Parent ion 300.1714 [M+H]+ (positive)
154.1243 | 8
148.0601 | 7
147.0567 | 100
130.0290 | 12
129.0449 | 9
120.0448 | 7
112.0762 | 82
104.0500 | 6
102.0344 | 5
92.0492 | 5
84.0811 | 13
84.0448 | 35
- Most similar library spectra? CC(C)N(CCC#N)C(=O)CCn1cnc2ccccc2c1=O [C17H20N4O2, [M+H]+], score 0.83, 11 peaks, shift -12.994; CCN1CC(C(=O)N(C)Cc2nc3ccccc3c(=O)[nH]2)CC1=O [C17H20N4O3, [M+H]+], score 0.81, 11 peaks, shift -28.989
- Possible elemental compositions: C9H23ClFN7O (+1.5 ppm), C8H23FN7O2P (+2.1 ppm), C17H21N3O2 (+2.5 ppm), C16H26ClNO2 (-3.6 ppm), C9H25N5O4S (+4.7 ppm); 22 CHNOPSFCl formulas within 10 ppm
- What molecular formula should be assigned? C17H21N3O2
- Structure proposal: CC(C)N(C(=O)CCn1cnc2ccccc2c1=O)C1CC1
- Record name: N-cyclopropyl-3-(4-oxo-3,4-dihydroquinazolin-3-yl)-N-(propan-2-yl)propanamide
- MS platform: Bruker timsTOF Pro 2
- Which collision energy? 60 eV
- CCS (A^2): 172.8
